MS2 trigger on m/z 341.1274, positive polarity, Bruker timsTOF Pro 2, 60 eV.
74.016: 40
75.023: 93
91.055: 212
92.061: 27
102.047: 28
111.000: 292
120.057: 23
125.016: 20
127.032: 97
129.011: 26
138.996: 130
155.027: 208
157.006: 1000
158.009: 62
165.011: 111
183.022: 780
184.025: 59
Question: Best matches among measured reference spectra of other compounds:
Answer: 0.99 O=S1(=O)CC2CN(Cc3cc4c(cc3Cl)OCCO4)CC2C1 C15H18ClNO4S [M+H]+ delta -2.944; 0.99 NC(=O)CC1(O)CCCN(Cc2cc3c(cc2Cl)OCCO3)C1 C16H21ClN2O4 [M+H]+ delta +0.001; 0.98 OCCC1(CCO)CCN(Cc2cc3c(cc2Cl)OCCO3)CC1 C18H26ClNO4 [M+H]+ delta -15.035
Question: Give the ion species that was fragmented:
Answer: [M+H]+
Question: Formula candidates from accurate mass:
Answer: C16H21ClN2O4 (+3.3 ppm), C16H21ClF4O (-4.7 ppm), C12H17FN8OS (-8.5 ppm), C16H24Cl2F2O (+8.5 ppm), C17H16N4O4 (+8.7 ppm); 72 CHNOPSFCl formulas within 10 ppm
Question: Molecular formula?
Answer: C16H21ClN2O4
Question: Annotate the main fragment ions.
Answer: 183.022 C9H8ClO2+; 165.011 C9H6ClO+; 157.006 C7H6ClO2+; 155.027 C8H8ClO+; 138.996 C7H4ClO+; 127.032 C7H8Cl+; 111.000 C6H4Cl+; 91.055 C7H7+
Question: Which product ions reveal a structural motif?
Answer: 91.055 = benzyl/tropylium
Question: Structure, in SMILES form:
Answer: COCC1(C(N)=O)CCCN1Cc1cc2c(cc1Cl)OCCO2
